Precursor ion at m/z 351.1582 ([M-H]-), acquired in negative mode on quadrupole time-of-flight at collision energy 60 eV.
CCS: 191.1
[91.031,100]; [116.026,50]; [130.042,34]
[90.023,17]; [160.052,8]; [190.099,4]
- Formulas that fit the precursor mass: C18H20N6O2 (+2.0 ppm), C11H25N6O5P (+8.7 ppm), C16H19F3N6 (+8.9 ppm); 58 CHNOPSFCl formulas within 10 ppm
- Give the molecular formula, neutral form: C18H20N6O2
- Determine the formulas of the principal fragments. 160.052 C8H6N3O-, 130.042 C7H4N3-, 116.026 C6H2N3-, 91.031 C5H3N2-, 90.023 C5H2N2-
- Connectivity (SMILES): N#Cc1c[nH]c(C(=O)N2CCOC(c3ccnc(N4CCCC4)n3)C2)c1
